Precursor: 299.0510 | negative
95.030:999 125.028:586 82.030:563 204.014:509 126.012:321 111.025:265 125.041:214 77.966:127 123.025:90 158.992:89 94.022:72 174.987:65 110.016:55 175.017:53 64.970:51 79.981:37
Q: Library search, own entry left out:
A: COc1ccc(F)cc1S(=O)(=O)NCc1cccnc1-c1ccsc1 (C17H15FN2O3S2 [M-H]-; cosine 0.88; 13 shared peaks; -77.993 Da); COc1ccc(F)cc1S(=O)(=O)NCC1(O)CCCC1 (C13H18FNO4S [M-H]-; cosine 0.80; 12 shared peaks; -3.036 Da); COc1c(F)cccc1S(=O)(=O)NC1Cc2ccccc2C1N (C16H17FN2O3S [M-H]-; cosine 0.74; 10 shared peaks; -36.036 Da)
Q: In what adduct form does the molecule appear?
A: [M-H]-
Q: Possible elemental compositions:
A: C10H7F3N6O2 (+0.1 ppm), C12H13FN2O4S (+0.9 ppm), C9H14F2N2O5S (-2.9 ppm), C10H18FO5PS (-4.6 ppm), C12H10F2N2O5 (+8.3 ppm); 64 CHNOPSFCl formulas within 10 ppm
Q: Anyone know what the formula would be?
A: C12H13FN2O4S
Q: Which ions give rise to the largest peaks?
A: 204.014 C7H7FNO3S-; 158.992 C6H4FO2S-; 125.041 C7H6FO-; 123.025 C7H4FO-; 111.025 C6H4FO-; 95.030 C6H4F-; 82.030 C4H4NO-; 77.966 NO2S-
Q: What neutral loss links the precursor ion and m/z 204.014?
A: C5H5NO
Q: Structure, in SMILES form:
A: COc1ccc(F)cc1S(=O)(=O)NCc1ocnc1C
Q: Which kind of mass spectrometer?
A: Bruker timsTOF Pro 2
Q: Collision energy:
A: 40 eV
Q: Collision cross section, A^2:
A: 160.9
